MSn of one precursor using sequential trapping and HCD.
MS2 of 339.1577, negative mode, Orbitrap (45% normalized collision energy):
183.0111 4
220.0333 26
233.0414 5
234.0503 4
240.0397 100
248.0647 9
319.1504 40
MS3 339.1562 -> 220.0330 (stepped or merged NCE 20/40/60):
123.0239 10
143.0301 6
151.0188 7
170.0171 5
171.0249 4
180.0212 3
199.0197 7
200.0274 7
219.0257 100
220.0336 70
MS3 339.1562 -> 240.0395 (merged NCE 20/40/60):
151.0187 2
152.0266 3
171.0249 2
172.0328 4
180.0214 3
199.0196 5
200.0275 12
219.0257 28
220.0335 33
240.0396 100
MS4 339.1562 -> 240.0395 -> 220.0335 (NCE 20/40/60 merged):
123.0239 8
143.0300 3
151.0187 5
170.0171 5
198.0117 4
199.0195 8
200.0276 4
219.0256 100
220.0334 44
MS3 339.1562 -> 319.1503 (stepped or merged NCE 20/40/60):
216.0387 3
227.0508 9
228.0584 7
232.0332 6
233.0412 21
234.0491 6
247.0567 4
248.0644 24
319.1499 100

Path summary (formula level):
C19H22F3O2- -(FH)-> C19H21F2O2-
What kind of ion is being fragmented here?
[M-H]-
Q: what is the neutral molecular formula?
C19H23F3O2
Suggested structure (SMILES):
CCCCCCCCC=C1C=C(C(F)(F)F)c2cc(O)c(O)cc21
Name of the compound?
(E/Z)-E64FC26
